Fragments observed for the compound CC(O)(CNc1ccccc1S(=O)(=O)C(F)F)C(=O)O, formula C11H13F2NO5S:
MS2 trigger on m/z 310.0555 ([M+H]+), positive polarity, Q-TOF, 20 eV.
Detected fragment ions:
m/z:106.066 | ab:10 / m/z:149.084 | ab:18 / m/z:159.068 | ab:14 /
m/z:218.010 | ab:5 / m/z:220.025 | ab:100 / m/z:264.051 | ab:96 /
m/z:274.035 | ab:4 / m/z:310.057 | ab:45
Ion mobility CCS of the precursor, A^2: 158.8
